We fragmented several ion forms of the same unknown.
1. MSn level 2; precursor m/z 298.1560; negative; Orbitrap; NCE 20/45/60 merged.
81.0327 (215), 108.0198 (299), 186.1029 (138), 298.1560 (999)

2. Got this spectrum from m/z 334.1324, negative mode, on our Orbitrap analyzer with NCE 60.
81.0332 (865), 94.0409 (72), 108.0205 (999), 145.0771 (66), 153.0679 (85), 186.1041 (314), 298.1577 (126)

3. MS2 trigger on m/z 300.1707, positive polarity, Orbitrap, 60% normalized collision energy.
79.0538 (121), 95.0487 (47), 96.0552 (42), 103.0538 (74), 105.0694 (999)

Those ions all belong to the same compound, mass 299.1633 from 298.1560 as [M-H]-, 299.1630 from 334.1324 as [M+Cl]-, 299.1634 from 300.1707 as [M+H]+.
Which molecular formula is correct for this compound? C17H21N3O2
Note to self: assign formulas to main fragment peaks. from the [M+Cl]- precursor, 186.1041 C11H12N3-, 108.0205 C4H2N3O-, 94.0409 C4H4N3-, 81.0332 C3H3N3-
Can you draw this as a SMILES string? Cc1cccc(Cn2nccc2NC(=O)C2CCOCC2)c1
